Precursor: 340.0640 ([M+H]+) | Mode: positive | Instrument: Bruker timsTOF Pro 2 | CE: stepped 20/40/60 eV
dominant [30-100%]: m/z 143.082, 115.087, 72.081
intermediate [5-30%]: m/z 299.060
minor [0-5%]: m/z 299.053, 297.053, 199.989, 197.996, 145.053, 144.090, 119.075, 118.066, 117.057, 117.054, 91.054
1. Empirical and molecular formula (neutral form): C14H18BrN3O2
2. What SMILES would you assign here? CCCC(NC(N)=O)C(=O)N1CCc2c(Br)cccc21
